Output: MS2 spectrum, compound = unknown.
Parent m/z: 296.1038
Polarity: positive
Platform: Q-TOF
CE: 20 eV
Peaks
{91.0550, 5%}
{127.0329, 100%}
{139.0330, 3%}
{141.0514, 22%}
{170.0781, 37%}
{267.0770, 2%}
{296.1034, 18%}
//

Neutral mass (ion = [M+H]+): 296.1038 - 1.0073 = 295.0965 Da.
35 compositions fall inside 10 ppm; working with C14H15F2N3S (+3.6 ppm; RDBE 8).
Identify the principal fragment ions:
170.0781 C9H10F2N+, loss of C5H6N2S
141.0514 C8H7F2+, loss of C6H9N3S
127.0329 C5H7N2S+, loss of C9H9F2N
91.0550 C7H7+, loss of C7H9F2N3S; benzyl/tropylium
Fragment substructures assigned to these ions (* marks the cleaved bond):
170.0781 *CNC(c1ccccc1)C(F)F
141.0514 *C(c1ccccc1)C(F)F
127.0329 *c1nnc(C2CC2)s1
91.0550 *C(*)c1ccccc1
Pretty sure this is FC(F)C(NCc1nnc(C2CC2)s1)c1ccccc1 - formula checks out as C14H15F2N3S.
